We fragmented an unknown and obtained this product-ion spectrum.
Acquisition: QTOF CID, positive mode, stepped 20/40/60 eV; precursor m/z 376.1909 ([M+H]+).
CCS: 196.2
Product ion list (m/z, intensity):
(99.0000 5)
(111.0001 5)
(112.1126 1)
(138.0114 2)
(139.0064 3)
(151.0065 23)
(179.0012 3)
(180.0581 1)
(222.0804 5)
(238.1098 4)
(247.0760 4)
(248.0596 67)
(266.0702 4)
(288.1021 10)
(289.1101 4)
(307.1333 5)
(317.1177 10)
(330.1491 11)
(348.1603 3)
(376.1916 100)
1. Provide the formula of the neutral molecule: C19H26ClN5O
2. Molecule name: 1-(2-chlorophenyl)-5-(propan-2-yl)-N-propyl-N-(pyrrolidin-3-yl)-1H-1,2,4-triazole-3-carboxamide
3. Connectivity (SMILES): CCCN(C(=O)c1nc(C(C)C)n(-c2ccccc2Cl)n1)C1CCNC1
